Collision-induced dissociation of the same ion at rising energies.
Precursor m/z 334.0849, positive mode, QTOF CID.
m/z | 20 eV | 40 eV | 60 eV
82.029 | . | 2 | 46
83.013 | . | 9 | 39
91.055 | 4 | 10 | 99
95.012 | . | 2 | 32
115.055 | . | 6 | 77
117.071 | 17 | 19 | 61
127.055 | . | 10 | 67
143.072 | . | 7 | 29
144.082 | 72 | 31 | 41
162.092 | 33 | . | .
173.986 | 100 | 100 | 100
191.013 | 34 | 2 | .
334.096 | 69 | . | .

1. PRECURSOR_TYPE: [M+H]+
2. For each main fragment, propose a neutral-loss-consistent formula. 117.071 C9H9+; 91.055 C7H7+; 82.029 C4H4NO+
3. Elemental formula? C15H15N3O4S
4. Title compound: 4-[3-(3-phenylpropyl)-1,2,4-oxadiazol-5-yl]furan-2-sulfonamide
5. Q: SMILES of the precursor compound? c1oc(S(N)(=O)=O)cc1-c1nc(CCCc2ccccc2)no1
